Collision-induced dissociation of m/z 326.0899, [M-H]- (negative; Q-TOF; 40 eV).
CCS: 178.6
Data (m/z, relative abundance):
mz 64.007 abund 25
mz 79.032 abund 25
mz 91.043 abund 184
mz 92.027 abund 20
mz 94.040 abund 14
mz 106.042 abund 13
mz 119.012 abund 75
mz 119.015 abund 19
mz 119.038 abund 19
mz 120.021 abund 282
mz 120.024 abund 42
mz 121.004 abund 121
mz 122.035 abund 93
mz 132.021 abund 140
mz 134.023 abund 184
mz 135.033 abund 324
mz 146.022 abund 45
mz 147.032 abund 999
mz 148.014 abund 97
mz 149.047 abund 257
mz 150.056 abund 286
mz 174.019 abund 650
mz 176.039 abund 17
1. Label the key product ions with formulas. 174.019 C9H4NO3-; 150.056 C8H8NO2-; 149.047 C6H5N4O-; 147.032 C6H3N4O-; 135.033 C5H3N4O-; 134.023 C7H4NO2-; 120.021 C5H2N3O-; 91.043 C6H5N-
2. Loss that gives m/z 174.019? C6H8N4O
3. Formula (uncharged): C15H13N5O4
4. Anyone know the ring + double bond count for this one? 12
5. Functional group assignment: ester, amide, methoxy, benzene ring, pyrazole, pyrimidine
6. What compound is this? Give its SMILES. COC(=O)c1cccc(NC(=O)Cn2[nH]cc3c(=O)ncnc2-3)c1
7. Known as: methyl 3-(2-{4-oxo-1H,2H,4H-pyrazolo[3,4-d]pyrimidin-1-yl}acetamido)benzoate
